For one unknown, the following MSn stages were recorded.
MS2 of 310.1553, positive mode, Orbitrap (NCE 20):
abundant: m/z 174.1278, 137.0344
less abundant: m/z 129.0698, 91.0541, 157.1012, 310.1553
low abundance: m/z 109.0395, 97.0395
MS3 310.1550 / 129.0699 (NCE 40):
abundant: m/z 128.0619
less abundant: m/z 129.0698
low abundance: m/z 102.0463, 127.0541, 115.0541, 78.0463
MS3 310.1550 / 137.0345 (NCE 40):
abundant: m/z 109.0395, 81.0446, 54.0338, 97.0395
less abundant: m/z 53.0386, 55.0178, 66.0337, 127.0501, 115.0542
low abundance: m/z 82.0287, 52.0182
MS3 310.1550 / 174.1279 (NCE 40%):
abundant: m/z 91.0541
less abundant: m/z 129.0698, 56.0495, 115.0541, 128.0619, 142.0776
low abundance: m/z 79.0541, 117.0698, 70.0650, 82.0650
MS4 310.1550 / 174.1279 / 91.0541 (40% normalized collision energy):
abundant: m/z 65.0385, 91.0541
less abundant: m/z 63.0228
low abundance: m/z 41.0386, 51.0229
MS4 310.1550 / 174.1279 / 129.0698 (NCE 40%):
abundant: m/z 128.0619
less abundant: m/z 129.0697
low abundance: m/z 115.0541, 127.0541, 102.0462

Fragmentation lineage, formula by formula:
C18H20N3O2+, minus C8H11N3O2 gives C10H9+
C18H20N3O2+, minus C12H15N gives C6H5N2O2+
C18H20N3O2+, minus C6H4N2O2 gives C12H16N+, minus C5H9N gives C7H7+
C18H20N3O2+, minus C6H4N2O2 gives C12H16N+, minus C2H7N gives C10H9+
ADDUCT: [M+H]+
FORMULA: C18H19N3O2
SMILES: O=C(Cn1ncccc1=O)N1CC2(CC(c3ccccc3)C2)C1
